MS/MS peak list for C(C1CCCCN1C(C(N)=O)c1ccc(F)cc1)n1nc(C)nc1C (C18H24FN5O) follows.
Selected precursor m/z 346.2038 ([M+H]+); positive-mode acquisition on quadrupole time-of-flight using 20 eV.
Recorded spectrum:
abundant, >30%: m/z 249.140
less abundant, 5-30%: m/z 346.204, 126.092, 301.182
low abundance, <5%: m/z 195.161, 204.118, 152.051, 98.097
